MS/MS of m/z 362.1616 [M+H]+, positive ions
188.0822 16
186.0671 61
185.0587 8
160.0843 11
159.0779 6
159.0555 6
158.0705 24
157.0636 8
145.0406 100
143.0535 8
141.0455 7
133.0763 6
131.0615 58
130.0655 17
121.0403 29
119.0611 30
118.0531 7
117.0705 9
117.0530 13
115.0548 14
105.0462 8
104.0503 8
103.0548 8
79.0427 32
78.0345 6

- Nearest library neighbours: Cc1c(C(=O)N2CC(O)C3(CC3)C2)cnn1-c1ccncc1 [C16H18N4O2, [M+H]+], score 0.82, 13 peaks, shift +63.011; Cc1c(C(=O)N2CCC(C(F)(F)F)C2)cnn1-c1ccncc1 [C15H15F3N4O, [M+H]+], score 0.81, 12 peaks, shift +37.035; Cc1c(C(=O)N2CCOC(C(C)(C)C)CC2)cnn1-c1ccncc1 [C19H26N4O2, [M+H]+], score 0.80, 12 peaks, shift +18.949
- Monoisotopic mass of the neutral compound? 361.1539
- State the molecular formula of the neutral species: C20H19N5O2
- Product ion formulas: 186.0671 C10H8N3O+; 145.0406 C8H5N2O+; 131.0615 C8H7N2+; 119.0611 C7H7N2+; 79.0427 C5H5N+
- Candidate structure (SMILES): Cc1c(C(=O)N2CCc3c(cccc3C(N)=O)C2)cnn1-c1ccncc1
- Which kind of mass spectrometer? Bruker timsTOF Pro 2
- CE: 60 eV
- Collision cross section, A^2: 195.2
